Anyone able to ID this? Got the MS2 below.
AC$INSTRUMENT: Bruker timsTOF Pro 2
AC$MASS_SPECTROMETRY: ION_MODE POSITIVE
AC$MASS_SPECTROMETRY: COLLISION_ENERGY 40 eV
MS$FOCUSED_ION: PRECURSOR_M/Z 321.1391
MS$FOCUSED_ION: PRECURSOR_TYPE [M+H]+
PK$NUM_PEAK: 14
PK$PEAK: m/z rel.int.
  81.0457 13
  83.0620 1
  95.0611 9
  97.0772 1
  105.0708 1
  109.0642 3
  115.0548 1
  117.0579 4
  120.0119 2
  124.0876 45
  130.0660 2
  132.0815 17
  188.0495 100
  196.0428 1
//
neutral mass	320.1307
precursor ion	C15H21N4O2S+
fragments	132.0815 C9H10N+; 124.0876 C6H10N3+; 81.0457 C4H5N2+
formula	C15H20N4O2S
rdbe	8
groups	sulfonamide, benzene ring, pyrazole
smiles	CN(CCn1cccn1)S(=O)(=O)N1CCc2ccccc2C1
